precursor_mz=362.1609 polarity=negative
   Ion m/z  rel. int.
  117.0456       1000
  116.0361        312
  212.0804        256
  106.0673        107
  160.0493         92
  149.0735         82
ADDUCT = [M-H]-
CANDIDATE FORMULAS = C15H29F4NS2 (+1.2 ppm), C20H21N5O2 (-3.7 ppm), C19H26ClN3O2 (-8.8 ppm), C12H25ClF3N5O2 (+9.1 ppm), C11H28Cl2FN7O (-9.5 ppm); 56 CHNOPSFCl formulas within 10 ppm
FORMULA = C20H21N5O2
FRAGMENTS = 117.0456 C7H5N2-, 116.0361 C7H4N2-, 106.0673 C7H8N-
SMILES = O=C(CCc1cccnc1)NC1CCN(C(=O)c2cccc3[nH]ncc23)C1
INSTRUMENT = Bruker timsTOF Pro 2
COLLISION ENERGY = 60 eV
CCS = 182.1
